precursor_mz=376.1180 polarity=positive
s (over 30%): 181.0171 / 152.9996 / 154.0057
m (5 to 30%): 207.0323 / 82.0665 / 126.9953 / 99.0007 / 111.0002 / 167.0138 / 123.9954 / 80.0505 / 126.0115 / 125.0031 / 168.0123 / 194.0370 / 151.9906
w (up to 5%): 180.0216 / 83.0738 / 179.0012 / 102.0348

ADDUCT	[M+H]+
CANDIDATE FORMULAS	C13H19FN5O5P (-0.2 ppm), C14H27ClFNO3S2 (+0.6 ppm), C17H18ClN5O3 (+2.4 ppm), C20H16F3NO3 (+6.7 ppm); 111 CHNOPSFCl formulas within 10 ppm
FORMULA	C17H18ClN5O3
PRECURSOR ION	C17H19ClN5O3+
FRAGMENTS	207.0323 C10H8ClN2O+, 194.0370 C10H9ClNO+, 181.0171 C8H6ClN2O+, 154.0057 C7H5ClNO+, 126.0115 C6H5ClN+, 123.9954 C6H3ClN+, 82.0665 C5H8N+, 80.0505 C5H6N+
SMILES	C1CC(C(=O)NC(C)c2ncon2)CCN1c1noc2ccc(Cl)cc12
INSTRUMENT	Bruker timsTOF Pro 2
COLLISION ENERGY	60 eV
CCS	182.8
